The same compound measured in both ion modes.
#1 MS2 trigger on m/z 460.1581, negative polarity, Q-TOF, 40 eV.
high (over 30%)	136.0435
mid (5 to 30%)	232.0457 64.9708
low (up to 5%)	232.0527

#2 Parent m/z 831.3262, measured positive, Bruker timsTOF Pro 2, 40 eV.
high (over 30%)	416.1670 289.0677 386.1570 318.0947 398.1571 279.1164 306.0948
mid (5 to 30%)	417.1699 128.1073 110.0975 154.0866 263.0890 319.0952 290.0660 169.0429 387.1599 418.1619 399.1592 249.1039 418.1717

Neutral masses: 415.1599 from 460.1581 as [M+HCOO]-; 415.1595 from 831.3262 as [2M+H]+.
FORMULA	C18H29N3O4S2
FRAGMENTS	from the [M+HCOO]- precursor, 232.0457 C9H14NO2S2-; 136.0435 C4H10NO2S-; 64.9708 HO2S-
SMILES	CCN(CC)S(=O)(=O)c1ccc(CCNC(=O)N2CCC3(CCO3)CC2)s1
